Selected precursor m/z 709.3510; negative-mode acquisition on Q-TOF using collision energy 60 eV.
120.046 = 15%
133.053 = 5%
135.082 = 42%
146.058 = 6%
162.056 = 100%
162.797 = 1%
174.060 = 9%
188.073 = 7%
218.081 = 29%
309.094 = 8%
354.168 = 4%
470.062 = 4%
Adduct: [2M-H]-
Neutral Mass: 355.1784
Formula: C21H25NO4
Groups: lactam, alcohol, benzene ring
Name: 7-[2-hydroxy-3-(2,3,6-trimethylphenoxy)propoxy]-1,2,3,4-tetrahydroquinolin-2-one
Smiles: Cc1ccc(C)c(OCC(O)COc2ccc3c(c2)NC(=O)CC3)c1C
